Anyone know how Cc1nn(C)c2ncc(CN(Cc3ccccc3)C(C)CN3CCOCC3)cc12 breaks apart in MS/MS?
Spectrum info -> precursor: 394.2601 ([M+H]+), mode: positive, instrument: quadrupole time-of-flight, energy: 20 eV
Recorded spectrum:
mz_values <- c(128.1078, 160.0878, 233.1657, 307.1929, 394.2610)
intensity_values <- c(14, 100, 4, 8, 41)
